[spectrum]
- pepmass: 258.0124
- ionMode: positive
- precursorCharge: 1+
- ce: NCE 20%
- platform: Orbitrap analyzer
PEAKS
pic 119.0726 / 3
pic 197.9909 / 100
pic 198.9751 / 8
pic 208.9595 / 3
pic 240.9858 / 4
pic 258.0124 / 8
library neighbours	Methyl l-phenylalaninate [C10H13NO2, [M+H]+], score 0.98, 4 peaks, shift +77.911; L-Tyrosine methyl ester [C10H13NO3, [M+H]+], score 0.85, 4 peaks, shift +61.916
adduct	[M+H]+
neutral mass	257.0051
formula	C10H12BrNO2
fragments	240.9858 C10H10BrO2+, 198.9751 C8H8BrO+, 197.9909 C8H9BrN+, 119.0726 C8H9N+
rdbe	5
smiles	O(C)C(=O)C(N)Cc1ccc(Br)cc1
